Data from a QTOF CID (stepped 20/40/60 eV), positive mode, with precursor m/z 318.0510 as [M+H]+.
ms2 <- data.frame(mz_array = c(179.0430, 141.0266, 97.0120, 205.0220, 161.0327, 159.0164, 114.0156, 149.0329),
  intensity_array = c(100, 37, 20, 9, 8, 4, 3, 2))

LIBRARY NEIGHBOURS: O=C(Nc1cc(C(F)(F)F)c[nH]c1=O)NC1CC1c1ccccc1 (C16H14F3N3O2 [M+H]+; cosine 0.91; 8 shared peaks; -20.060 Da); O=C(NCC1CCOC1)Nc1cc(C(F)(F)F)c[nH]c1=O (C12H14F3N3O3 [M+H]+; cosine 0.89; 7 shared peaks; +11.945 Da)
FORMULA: C12H10F3N3O2S
PRECURSOR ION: C12H11F3N3O2S+
RDBE: 8
SMILES: O=C(NCc1ccsc1)Nc1cc(C(F)(F)F)c[nH]c1=O
